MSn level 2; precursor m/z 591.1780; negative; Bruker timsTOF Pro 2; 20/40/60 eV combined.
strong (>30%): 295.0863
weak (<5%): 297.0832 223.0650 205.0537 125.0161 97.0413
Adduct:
[2M-H]-
What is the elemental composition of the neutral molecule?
C14H17ClN2O3
Structural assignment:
O=C(O)CCN1CCN(Cc2ccc(Cl)cc2)C(=O)C1
